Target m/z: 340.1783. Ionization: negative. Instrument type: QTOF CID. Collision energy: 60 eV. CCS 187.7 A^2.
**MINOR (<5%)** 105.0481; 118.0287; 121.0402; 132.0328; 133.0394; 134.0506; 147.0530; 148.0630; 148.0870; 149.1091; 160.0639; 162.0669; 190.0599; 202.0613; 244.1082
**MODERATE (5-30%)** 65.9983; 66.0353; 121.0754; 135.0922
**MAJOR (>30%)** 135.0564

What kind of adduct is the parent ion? [M-H]-. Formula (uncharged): C18H23N5O2. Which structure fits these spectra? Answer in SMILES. Cc1nc(C2CCCN(C(=O)c3cc(=O)[nH]c(C4CC4)n3)C2)[nH]c1C.
